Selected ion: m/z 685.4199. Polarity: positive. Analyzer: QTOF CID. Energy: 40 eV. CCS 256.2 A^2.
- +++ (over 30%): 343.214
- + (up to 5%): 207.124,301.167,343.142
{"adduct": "[2M+H]+", "formula": "C19H26N4O2", "precursor_ion": "C38H53N8O4+", "groups": "amide; benzene ring; piperidine", "name": "1-[4-(4-methyl-4H-1,2,4-triazol-3-yl)piperidin-1-yl]-2-[2-(propan-2-yl)phenoxy]ethan-1-one", "smiles": "CC(C)c1ccccc1OCC(=O)N1CCC(c2nncn2C)CC1"}
